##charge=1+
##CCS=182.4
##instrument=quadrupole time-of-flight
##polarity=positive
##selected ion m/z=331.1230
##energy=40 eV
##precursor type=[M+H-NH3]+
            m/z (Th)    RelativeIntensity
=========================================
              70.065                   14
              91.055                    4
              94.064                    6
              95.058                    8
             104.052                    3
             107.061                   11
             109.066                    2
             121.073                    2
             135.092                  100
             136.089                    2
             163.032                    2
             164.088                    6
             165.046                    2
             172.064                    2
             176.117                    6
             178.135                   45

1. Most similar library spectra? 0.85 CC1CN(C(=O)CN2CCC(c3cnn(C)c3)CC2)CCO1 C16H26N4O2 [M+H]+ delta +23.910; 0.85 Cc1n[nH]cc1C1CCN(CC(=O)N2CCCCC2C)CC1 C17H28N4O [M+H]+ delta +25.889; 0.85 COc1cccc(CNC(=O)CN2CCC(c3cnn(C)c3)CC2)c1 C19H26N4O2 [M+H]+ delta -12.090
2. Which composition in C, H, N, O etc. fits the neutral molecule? C16H21N5O2S
3. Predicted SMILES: s1ccc(C(N)=O)c1NC(=O)CN1CCC(c2cnn(C)c2)CC1
